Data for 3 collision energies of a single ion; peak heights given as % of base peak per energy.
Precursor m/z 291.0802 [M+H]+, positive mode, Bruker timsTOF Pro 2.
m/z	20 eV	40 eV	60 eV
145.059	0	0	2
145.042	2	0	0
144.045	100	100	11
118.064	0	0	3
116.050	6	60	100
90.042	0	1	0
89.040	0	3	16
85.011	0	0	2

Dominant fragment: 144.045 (C9H6NO+) at low energy, 116.050 (C8H6N+) at high energy.
What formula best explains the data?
C14H14N2O3S
SMILES:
O=C(NC1(C(=O)O)CCSC1)c1ccc2cc[nH]c2c1
Q: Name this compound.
3-(1H-indole-6-amido)thiolane-3-carboxylic acid
